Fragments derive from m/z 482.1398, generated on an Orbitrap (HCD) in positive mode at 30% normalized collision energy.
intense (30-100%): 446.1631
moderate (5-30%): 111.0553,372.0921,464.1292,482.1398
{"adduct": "[M+H]+", "neutral_mass": "481.1317", "formula": "C24H21ClFN5O3", "fragments": "464.1292 C24H20ClFN5O2+, 446.1631 C24H21FN5O3+, 372.0921 C19H16ClFN3O2+, 111.0553 C5H7N2O+", "class": "Diazines / Pyrimidines and pyrimidine derivatives", "smiles": "COc1ccc(C(O)c2cc(-c3ncnc4cc(N5CCOCC5)ccc34)c(F)cc2Cl)nn1", "name": "nedisertib"}
